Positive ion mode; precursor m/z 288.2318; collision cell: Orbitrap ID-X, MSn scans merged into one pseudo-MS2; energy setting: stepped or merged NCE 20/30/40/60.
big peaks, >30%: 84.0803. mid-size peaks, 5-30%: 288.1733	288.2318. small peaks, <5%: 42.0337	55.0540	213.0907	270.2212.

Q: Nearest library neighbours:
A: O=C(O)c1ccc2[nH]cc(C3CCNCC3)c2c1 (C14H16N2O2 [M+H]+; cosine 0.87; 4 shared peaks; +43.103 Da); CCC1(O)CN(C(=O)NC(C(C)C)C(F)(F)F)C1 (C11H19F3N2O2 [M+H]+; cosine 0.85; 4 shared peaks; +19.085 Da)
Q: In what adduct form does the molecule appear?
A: [M+H]+
Q: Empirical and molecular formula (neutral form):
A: C19H29NO
Q: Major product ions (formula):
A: 84.0803 C5H10N+
Q: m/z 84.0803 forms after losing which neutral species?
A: C14H20O
Q: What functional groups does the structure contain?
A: alcohol; tertiary amine; benzene ring; pyrrolidine
Q: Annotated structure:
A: c1cccc(C(O)(CCN2CCCC2)C2CCCCC2)c1
Q: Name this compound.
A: PROCYCLIDINE
